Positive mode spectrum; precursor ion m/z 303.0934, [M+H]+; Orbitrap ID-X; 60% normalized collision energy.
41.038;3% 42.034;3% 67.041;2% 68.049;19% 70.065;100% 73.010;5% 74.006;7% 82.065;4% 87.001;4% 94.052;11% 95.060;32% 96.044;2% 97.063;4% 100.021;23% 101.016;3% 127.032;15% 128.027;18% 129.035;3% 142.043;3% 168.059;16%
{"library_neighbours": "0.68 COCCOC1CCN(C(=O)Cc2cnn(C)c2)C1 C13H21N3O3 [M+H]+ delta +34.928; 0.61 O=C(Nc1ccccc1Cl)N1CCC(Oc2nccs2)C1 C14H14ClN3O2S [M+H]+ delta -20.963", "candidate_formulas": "C11H12F6N2O (+2.5 ppm), C11H18N4O2S2 (-3.3 ppm), C11H15F5N2S (-4.9 ppm); 30 CHNOPSFCl formulas within 5 ppm", "formula": "C11H18N4O2S2", "precursor_ion": "C11H19N4O2S2+", "fragments": "168.059 C7H10N3S+, 128.027 C4H6N3S+, 127.032 C5H7N2S+, 100.021 C4H6NS+, 95.060 C5H7N2+, 74.006 C2H4NS+, 70.065 C4H8N+, 68.049 C4H6N+", "smiles": "Cc1nsc(N2CCC(N(C)S(=O)(=O)C3CC3)C2)n1", "name": "N-methyl-N-[1-(3-methyl-1,2,4-thiadiazol-5-yl)pyrrolidin-3-yl]cyclopropanesulfonamide"}
